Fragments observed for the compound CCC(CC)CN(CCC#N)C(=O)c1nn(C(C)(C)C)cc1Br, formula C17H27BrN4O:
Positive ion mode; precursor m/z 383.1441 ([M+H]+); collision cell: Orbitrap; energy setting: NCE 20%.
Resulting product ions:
strong (30-100%):
242.9881 / 327.0822
medium (5-30%):
57.0698 / 155.1543 / 172.9350 / 238.0537
